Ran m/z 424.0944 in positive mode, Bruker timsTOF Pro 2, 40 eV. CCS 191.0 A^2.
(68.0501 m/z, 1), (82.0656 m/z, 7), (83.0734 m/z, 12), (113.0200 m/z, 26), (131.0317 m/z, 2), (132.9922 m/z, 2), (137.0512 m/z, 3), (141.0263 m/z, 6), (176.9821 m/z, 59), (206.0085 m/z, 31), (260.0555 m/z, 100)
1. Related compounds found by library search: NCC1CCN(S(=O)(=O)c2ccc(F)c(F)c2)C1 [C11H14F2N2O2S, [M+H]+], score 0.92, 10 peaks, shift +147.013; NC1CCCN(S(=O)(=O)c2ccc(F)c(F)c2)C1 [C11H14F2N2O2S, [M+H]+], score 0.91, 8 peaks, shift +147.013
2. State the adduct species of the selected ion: [M+H]+
3. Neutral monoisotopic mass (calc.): 423.0864
4. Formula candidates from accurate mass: C19H16F3N3O3S (+1.6 ppm), C19H19FNO7P (-2.8 ppm), C17H24F2NO3PS2 (-7.6 ppm); 232 CHNOPSFCl formulas within 10 ppm
5. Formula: C19H16F3N3O3S
6. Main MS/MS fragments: 260.0555 C11H12F2NO2S+, 206.0085 C7H6F2NO2S+, 176.9821 C6H3F2O2S+, 113.0200 C6H3F2+, 83.0734 C5H9N+
7. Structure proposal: O=S(=O)(c1cc(F)cc(F)c1)N1CCCC(c2nc(-c3ccc(F)cc3)no2)C1
